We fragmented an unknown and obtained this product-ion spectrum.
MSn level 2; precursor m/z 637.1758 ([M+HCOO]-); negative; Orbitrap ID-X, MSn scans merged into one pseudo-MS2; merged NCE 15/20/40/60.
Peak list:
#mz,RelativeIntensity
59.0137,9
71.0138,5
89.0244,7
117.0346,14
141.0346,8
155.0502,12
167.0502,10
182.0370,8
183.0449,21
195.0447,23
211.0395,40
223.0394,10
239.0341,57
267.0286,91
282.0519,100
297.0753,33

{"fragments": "297.0753 C17H13O5-, 282.0519 C16H10O5-, 141.0346 C10H5O-, 89.0244 C3H5O3-, 59.0137 C2H3O2-", "diagnostic_ions": "59.0137 = acetate or sugar cross-ring ion", "formula": "C28H32O14", "rdbe": "13", "class": "Phenylpropanoids and polyketides > Isoflavonoids > Isoflavonoid O-glycosides", "np_class": "Shikimates and Phenylpropanoids / Isoflavonoids", "groups": "alcohol, methoxy, glycoside, benzene ring", "smiles": "c1cc(OC)ccc1-c1coc2c(OC)c(OC3OC(COC4OCC(O)(CO)C4O)C(O)C(O)C3O)ccc2c1=O"}
